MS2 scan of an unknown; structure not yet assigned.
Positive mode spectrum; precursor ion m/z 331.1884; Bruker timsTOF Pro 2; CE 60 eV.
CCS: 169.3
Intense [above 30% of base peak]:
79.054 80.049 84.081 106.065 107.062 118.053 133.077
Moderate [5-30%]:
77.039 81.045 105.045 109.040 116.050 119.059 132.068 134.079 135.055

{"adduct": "[M+H]+", "formula": "C16H22N6O2", "smiles": "O=C(c1c[nH]nc1C1CCOCC1)N1CCCC(n2ccnn2)C1"}
